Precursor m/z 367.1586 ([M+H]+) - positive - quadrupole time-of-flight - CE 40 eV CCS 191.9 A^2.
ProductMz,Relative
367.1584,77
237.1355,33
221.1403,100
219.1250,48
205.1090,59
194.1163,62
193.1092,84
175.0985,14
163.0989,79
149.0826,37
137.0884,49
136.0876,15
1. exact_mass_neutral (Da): 366.1503
2. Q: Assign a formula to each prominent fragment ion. 149.0826 C7H9N4+
3. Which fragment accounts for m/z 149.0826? C7H9N4+
4. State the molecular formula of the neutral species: C17H20F2N4O3
5. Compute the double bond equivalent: 9
6. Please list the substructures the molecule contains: alcohol, aniline nitrogen, benzene ring, morpholine, pyrimidine, aryl fluoride
7. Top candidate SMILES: OC(CNc1cc(N2CCOCC2)ncn1)COc1ccc(F)c(F)c1
8. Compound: 1-(3,4-difluorophenoxy)-3-{[6-(morpholin-4-yl)pyrimidin-4-yl]amino}propan-2-ol
